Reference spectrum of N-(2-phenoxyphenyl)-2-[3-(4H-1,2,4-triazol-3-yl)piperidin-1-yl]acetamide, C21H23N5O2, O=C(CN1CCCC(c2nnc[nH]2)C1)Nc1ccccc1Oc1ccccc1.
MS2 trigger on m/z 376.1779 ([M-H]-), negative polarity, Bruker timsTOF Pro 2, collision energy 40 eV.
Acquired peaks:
[107.039 2]
[136.088 7] <C7H10N3->
[163.099 25] <C8H11N4->
[184.077 100] <C12H10NO->
